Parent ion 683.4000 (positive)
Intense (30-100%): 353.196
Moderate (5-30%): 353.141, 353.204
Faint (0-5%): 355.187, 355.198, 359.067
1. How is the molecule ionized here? [2M+Na]+
2. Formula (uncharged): C18H26N4O2
3. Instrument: Bruker timsTOF Pro 2
4. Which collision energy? 20 eV
5. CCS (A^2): 254.4
